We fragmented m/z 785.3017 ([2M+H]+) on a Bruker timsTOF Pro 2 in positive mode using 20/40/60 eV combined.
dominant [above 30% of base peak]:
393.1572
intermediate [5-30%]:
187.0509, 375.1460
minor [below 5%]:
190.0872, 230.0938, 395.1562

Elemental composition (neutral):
C21H20N4O4
Identify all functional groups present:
amide; lactam; methoxy; benzene ring; pyridine
Name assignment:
N-[1-(2-methoxyphenyl)-2-oxopyrrolidin-3-yl]-5-methyl-3-(pyridin-2-yl)-1,2-oxazole-4-carboxamide
Best-matching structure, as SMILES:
N1(c2ccccc2OC)CCC(NC(=O)c2c(-c3ccccn3)noc2C)C1=O
